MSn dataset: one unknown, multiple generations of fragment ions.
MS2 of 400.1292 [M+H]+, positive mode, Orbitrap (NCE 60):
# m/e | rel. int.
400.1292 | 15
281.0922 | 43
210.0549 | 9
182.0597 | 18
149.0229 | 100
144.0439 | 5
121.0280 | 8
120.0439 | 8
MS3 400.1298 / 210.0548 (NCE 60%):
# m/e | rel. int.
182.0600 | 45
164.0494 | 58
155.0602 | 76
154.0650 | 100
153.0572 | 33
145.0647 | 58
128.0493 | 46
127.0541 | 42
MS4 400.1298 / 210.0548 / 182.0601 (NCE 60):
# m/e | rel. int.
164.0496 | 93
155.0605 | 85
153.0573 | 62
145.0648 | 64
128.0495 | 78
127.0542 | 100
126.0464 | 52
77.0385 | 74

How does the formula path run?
C23H18N3O4+, minus C10H10N2O2 gives C13H8NO2+, minus CO gives C12H8NO+
From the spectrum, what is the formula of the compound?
C23H17N3O4
Propose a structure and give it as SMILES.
O1COc2cc(C(=O)Nc3cccc(-n4c(C)nc5ccccc5c4=O)c3)ccc21
